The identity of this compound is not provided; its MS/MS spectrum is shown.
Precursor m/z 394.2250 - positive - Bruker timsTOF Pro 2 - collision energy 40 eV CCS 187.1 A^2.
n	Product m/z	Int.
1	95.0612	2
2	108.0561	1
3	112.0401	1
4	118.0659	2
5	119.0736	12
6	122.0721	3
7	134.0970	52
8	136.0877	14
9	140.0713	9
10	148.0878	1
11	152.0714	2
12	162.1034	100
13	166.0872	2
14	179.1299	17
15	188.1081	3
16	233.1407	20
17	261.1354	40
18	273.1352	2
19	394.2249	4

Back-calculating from [M+H]+, 394.2250 - 1.0073 yields a neutral mass of 393.2177 Da.
For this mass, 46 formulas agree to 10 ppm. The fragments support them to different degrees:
C19H28FN5O3 +0.3 ppm, 100%
C22H27N5O2 +3.2 ppm, 100%
C19H31N5O2S -5.4 ppm, 100%
Explained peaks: C22H27N5O2 ties C19H28FN5O3. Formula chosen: C22H27N5O2 (+3.2 ppm, RDBE 12).
My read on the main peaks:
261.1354 C13H17N4O2+, loss of C9H11N
233.1407 C12H17N4O+, loss of C10H11NO
179.1299 C9H15N4+, loss of C13H13NO2
162.1034 C9H12N3+, loss of C13H16N2O2
140.0713 C7H10NO2+, loss of C15H18N4
136.0877 C7H10N3+, loss of C15H18N2O2
134.0970 C9H12N+, loss of C13H16N4O2
119.0736 C8H9N+, loss of C14H19N4O2
These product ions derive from CCc1ccccc1N1CC(C(=O)N2CCCN(c3cccnn3)CC2)CC1=O, molecular formula C22H27N5O2.
